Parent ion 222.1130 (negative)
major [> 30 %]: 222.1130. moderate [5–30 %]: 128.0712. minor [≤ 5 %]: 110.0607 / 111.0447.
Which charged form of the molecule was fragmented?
[M-H]-
Anyone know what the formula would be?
C12H17NO3
Groups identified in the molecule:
carboxylic acid, amide
In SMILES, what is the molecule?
C1C=CCC1C(=O)NC1CCC(C(=O)O)C1
Instrument:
Orbitrap ID-X
Energy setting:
NCE 20
